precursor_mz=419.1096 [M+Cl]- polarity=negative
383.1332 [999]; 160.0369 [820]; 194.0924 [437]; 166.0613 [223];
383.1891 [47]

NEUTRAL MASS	384.1409
FORMULA	C17H19F3N4O3
SMILES	CN1C(=O)NC2(CCN(CC(=O)Nc3ccccc3C(F)(F)F)CC2)C1=O
INSTRUMENT	Orbitrap ID-X
COLLISION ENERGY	merged NCE 15/20/60
